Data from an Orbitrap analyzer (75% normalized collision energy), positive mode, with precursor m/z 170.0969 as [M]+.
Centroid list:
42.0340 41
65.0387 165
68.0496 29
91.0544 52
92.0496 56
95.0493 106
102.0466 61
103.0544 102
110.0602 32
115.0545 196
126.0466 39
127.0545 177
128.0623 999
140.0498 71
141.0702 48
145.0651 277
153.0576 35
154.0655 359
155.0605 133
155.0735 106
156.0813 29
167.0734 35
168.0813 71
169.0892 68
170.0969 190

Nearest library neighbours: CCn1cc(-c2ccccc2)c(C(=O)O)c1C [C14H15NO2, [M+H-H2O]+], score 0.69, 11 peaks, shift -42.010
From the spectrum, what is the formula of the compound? C12H12N+
Which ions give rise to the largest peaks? 169.0892 C12H11N+, 155.0735 C11H9N+, 154.0655 C11H8N+, 153.0576 C11H7N+, 92.0496 C6H6N+
So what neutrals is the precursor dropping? CH3 (a methyl radical) to 155.0735; C6H6 (benzene) to 92.0496
Which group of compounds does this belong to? Pyridines and derivatives / Phenylpyridines
Suggested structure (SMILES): C[n+]1ccc(-c2ccccc2)cc1
Chemical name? Cyperquat
